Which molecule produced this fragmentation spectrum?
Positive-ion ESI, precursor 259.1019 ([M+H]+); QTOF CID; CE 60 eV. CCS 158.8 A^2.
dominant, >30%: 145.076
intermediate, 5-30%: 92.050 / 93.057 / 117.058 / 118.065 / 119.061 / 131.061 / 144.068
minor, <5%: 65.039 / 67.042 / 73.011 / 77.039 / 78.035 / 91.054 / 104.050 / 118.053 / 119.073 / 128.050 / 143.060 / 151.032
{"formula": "C13H14N4S", "smiles": "Cc1cnc(NCc2cnc3c(C)cccn23)s1"}
